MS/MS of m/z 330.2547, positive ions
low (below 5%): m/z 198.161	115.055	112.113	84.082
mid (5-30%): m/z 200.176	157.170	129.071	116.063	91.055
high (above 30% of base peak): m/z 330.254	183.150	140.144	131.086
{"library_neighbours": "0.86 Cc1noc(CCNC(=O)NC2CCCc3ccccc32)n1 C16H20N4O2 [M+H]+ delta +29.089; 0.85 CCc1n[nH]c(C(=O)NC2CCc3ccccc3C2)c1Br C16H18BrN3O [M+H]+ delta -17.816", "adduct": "[M+H]+", "candidate_formulas": "C20H31N3O (+2.2 ppm), C10H29F2N9O (+3.4 ppm), C19H36ClNO (-3.4 ppm), C15H31F4N3 (+6.1 ppm); 8 CHNOPSFCl formulas within 10 ppm", "formula": "C20H31N3O", "rdbe": "7", "smiles": "CCN1CCC(CCNC(=O)NC2CCCc3ccccc32)CC1", "instrument": "Bruker timsTOF Pro 2", "collision_energy": "stepped 20/40/60 eV", "ccs": "178.6"}
